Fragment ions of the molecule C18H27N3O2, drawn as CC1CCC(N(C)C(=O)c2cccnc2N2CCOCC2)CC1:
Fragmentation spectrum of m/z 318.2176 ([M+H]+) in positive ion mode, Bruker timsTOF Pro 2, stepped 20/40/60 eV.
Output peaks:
78.0339,0.052 = C5H4N+
92.0497,0.143 = C6H6N+
116.0498,0.041 = C8H6N+
117.0549,0.062
119.0609,0.047 = C7H7N2+
133.0764,0.173 = C8H9N2+
145.0767,0.290 = C9H9N2+
147.0555,0.042 = C8H7N2O+
161.0715,0.756 = C9H9N2O+
191.0822,1.000 = C10H11N2O2+
318.2181,0.330 = C18H28N3O2+
